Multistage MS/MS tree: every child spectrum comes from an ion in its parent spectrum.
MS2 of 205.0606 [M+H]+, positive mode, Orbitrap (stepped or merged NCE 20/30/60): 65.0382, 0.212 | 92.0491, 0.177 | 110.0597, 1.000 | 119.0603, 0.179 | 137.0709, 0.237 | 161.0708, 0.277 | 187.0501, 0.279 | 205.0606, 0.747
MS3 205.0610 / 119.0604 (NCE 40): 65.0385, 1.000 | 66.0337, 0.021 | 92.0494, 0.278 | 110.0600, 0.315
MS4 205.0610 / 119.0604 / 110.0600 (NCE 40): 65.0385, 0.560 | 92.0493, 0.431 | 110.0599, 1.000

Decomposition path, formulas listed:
C10H9N2O3+, minus C3H2O3 gives C7H7N2+
Formula: C10H8N2O3
Smiles: Cc1ccc2ncc(C(=O)O)c(=O)n2c1
